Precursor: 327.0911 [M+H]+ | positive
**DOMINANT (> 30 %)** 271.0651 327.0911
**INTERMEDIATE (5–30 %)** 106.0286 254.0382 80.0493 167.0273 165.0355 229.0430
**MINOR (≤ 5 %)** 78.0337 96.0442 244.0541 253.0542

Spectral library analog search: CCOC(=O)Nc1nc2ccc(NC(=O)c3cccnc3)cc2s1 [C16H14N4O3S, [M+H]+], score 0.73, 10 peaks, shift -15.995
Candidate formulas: C10H13F3N4O5 (+0.1 ppm), C16H14N4O2S (+0.2 ppm), C14H8F2N8 (-0.5 ppm), C11H9F3N8O (-4.0 ppm); 40 CHNOPSFCl formulas within 5 ppm
Based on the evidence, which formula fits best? C16H14N4O2S
Functional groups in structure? amide; benzene ring; pyridine; thiazole
In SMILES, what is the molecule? c1ccncc1C(=O)Nc1ccc2nc(NC(=O)CC)sc2c1
Substance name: N-[2-(propionylamino)-1,3-benzothiazol-6-yl]nicotinamide
Instrument: Orbitrap ID-X
Which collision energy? stepped or merged NCE 20/30/60
